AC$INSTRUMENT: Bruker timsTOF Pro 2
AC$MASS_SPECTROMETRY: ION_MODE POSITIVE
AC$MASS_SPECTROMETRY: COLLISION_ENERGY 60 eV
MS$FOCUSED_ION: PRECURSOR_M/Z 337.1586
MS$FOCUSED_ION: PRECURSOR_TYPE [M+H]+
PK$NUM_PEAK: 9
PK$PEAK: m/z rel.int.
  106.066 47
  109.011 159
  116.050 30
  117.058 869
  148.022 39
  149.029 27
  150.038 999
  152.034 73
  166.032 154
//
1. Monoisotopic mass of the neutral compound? 336.1508
2. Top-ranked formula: C17H24N2O3S
3. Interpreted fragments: 166.032 C8H8NOS+, 152.034 C7H6NO3+, 150.038 C8H8NS+, 117.058 C8H7N+, 109.011 C6H5S+
4. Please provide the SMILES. CC(C)C(C)(O)CNC(=O)CCN1C(=O)CSc2ccccc21
